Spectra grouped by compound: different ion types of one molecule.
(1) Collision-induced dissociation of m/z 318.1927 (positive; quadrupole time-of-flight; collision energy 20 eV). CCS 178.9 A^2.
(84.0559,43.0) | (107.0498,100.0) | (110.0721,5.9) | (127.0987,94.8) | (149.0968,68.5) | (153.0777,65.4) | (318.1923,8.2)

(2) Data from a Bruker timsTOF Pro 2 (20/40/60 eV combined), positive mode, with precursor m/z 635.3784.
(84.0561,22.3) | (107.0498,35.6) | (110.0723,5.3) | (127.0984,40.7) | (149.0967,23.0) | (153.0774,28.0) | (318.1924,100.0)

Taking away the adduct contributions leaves 317.1854 from 318.1927 as [M+H]+, 317.1856 from 635.3784 as [2M+H]+.
Formula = C16H23N5O2
Fragments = from the [M+H]+ precursor, 153.0777 C6H9N4O+; 149.0968 C10H13O+; 127.0987 C5H11N4+; 107.0498 C7H7O+; 84.0559 C3H6N3+
Smiles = c1cc(CNC(=O)NC(C)c2nncn2C)ccc1OC(C)C
Name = 3-[1-(4-methyl-4H-1,2,4-triazol-3-yl)ethyl]-1-{[4-(propan-2-yloxy)phenyl]methyl}urea
